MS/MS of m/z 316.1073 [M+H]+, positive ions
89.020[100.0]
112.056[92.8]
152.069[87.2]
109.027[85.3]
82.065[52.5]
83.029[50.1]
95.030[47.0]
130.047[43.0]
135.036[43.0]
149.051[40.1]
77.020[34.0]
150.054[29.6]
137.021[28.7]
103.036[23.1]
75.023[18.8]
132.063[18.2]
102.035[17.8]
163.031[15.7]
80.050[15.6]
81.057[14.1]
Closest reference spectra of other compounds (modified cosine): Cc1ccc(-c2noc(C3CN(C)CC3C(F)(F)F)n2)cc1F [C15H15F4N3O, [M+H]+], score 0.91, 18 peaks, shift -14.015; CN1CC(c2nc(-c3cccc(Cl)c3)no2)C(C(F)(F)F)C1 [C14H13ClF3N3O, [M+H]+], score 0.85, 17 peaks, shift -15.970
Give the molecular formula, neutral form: C14H13F4N3O
Contained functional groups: tertiary amine, benzene ring, pyrrolidine, trifluoromethyl, aryl fluoride
Annotation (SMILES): N1(C)CC(c2nc(-c3ccccc3F)no2)C(C(F)(F)F)C1
Annotated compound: 3-(2-fluorophenyl)-5-[1-methyl-4-(trifluoromethyl)pyrrolidin-3-yl]-1,2,4-oxadiazole
MS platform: Bruker timsTOF Pro 2
Collision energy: 60 eV
Collision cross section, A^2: 166.4
